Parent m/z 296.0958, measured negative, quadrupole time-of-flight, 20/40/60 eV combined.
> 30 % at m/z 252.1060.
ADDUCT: [M-H]-
FORMULA: C14H19NO4S
GROUPS: carboxylic acid; amide; pyrrolidine; thiophene
SMILES: CC(C)COC1CCN(C(=O)c2ccc(C(=O)O)s2)C1
